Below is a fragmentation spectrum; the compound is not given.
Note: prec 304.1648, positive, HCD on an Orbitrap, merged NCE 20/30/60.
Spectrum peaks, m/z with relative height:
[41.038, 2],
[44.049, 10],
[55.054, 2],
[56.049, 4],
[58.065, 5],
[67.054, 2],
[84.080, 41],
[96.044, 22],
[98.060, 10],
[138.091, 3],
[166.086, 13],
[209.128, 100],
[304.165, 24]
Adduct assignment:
[M+H]+
What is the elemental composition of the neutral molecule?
C16H21N3O3
Enter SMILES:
CN1CC(C(=O)N2CCC(Oc3ccccn3)CC2)CC1=O
